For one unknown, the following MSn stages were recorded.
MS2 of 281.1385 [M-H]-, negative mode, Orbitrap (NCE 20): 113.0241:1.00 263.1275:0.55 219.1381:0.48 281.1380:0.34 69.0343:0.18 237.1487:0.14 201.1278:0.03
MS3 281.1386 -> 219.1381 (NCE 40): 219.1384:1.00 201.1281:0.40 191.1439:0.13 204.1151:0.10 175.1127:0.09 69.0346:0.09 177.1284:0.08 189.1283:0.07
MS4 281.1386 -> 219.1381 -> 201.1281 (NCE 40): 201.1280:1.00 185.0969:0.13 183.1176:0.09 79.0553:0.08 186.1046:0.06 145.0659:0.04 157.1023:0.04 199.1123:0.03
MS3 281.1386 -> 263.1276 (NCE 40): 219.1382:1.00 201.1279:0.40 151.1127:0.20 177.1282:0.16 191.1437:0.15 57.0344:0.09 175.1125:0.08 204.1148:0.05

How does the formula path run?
C15H21O5- -(CH2O3)-> C14H19O2- -(H2O)-> C14H17O-
C15H21O5- -(H2O)-> C15H19O4-
1. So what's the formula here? C15H22O5
2. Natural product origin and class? Terpenoids; Sesquiterpenoids; Lactarane sesquiterpenoids
3. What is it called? Lactarolide a
4. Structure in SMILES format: CC1(C)CC2C(O)C3=C(CC(C)(O)C2C1)C(=O)OC3O
5. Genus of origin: Lactarius
